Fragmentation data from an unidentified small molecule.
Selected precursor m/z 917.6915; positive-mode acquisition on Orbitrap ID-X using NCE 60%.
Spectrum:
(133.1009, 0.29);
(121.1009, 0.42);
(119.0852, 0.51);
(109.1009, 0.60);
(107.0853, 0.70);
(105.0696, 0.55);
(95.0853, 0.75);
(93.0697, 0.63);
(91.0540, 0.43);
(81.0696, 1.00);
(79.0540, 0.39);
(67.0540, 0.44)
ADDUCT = [M+H]+
FORMULA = C51H96O13
SMILES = CC(C)=CCCC(C)(O)CCCC(C)(O)CCCC(C)(O)CCCC(C)(O)CCCC(C)(O)CCCC(C)(O)C(O)CCC(C)=CCCC(C)=CCOC1OC(CO)C(O)C(O)C1O
